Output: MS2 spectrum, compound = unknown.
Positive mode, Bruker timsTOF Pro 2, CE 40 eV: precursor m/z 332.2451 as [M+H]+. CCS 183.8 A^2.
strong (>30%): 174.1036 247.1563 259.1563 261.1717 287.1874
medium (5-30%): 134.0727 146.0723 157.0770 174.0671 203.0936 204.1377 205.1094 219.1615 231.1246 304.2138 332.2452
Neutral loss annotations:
C2H7N (dimethylamine or ethylamine) to 287.1874
Proposed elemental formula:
C18H29N5O
Annotation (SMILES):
CCC1CN(C(=O)c2nc(C)c(C)c(N3CCC(N(C)C)C3)n2)C1
